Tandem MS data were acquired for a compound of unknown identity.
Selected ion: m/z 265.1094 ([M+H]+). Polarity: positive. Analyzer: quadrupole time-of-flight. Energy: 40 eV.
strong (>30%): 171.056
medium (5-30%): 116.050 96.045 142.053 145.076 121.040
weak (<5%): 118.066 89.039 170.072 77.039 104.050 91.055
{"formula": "C15H12N4O", "smiles": "O=C(Nc1ccncc1)c1ccn(-c2ccccc2)n1"}
